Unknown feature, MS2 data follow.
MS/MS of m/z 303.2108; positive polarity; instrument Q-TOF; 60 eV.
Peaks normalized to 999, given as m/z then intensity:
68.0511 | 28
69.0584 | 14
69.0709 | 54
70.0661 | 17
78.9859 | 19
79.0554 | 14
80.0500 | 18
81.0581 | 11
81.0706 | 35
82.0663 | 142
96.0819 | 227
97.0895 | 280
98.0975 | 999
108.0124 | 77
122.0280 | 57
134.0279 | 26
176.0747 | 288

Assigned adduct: [M+H]+. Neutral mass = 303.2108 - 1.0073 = 302.2035 Da.
Accurate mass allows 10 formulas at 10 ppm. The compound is C15H30N2O2S (+2.4 ppm, 2 rings plus double bonds).
Product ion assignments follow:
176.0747 C7H14NO2S+, loss of C8H17N
98.0975 C6H12N+, loss of C9H19NO2S
97.0895 C6H11N+, loss of C9H20NO2S
96.0819 C6H10N+, loss of C9H21NO2S
82.0663 C5H8N+, loss of C10H23NO2S
Interpreted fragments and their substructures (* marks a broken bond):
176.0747 *CC1CCN(S(C)(=O)=O)CC1
98.0975 *CC1CCN(*)CC1
97.0895 *CC1CCN(*)CC1
96.0819 *CC1CCN(*)CC1
Structure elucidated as CC1CC(C)(C)CC1NCC1CCN(S(C)(=O)=O)CC1; its formula is C15H30N2O2S.
